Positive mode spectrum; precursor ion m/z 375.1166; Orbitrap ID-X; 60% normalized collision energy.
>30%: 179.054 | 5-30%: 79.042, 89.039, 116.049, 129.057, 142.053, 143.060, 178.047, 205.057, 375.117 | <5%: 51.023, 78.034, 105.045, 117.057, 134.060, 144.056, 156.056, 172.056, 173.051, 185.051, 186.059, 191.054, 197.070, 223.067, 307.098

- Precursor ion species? [M+H]+
- What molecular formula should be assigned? C20H12F2N6
- What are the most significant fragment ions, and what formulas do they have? 179.054 C10H7F2N+; 178.047 C10H6F2N+; 78.034 C5H4N+
- Elucidated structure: FC(F)(c1ccc2ncccc2c1)c1nnc2ccc(-c3ccncc3)nn12
